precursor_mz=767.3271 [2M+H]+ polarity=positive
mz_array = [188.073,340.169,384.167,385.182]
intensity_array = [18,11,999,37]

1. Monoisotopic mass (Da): 383.1594
2. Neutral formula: C19H21N5O4
3. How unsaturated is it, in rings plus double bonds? 12
4. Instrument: Bruker timsTOF Pro 2
5. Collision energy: 20 eV
6. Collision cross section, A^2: 256.4
